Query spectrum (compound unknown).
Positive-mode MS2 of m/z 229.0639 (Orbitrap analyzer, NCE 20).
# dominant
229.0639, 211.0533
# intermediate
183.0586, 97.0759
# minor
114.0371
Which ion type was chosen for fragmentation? [M+H]+. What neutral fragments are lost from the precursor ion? H2O (water) to 211.0533; CH2O2 (formic acid (or H2O + CO)) to 183.0586. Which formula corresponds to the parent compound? C9H12N2O3S. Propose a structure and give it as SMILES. O=C(O)CC1SC(N2CCCC2)=NC1=O.
